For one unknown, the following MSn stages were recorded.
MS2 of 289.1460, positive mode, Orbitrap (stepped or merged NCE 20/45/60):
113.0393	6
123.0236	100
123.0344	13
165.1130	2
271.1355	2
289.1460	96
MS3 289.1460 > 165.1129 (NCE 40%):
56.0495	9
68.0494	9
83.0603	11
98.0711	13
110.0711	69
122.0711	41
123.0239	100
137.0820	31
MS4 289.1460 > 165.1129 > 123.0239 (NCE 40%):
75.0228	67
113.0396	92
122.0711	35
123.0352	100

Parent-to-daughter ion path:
C15H18FN4O+ -(C7H5FO)-> C8H13N4+
Q: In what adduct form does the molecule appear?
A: [M+H]+
Q: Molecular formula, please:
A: C15H17FN4O
Q: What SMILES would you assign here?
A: C1CN(c2nccn2C)CCN1C(=O)c1ccc(F)cc1
